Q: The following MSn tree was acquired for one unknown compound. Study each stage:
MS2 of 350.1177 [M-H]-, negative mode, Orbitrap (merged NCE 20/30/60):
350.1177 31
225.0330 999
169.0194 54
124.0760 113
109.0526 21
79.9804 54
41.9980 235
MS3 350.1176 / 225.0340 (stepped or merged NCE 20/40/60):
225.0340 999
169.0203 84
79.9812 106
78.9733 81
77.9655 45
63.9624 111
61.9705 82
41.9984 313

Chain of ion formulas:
C16H20N3O4S-, minus C7H11NO gives C9H9N2O3S-
Which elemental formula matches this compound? C16H21N3O4S
Resolved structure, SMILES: CCC1=C(C)CN(C(=O)NCCc2ccc(S(N)(=O)=O)cc2)C1=O
